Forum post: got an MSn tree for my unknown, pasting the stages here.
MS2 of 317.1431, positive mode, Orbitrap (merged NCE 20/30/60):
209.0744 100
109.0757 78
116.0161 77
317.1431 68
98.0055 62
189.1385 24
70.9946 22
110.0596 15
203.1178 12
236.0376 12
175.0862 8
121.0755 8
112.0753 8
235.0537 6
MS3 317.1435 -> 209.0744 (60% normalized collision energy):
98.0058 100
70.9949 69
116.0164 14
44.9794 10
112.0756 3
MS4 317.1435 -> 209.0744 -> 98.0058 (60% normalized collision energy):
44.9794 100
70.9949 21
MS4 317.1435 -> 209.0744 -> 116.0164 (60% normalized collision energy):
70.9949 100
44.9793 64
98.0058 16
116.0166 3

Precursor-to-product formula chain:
C16H21N4OS+ -(C6H8N2)-> C10H13N2OS+ -(C6H9NO)-> C4H4NS+
Adduct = [M+H]+
Formula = C16H20N4OS
Smiles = Cc1cccc(NC(=O)C2CCCN(Cc3cscn3)C2)n1
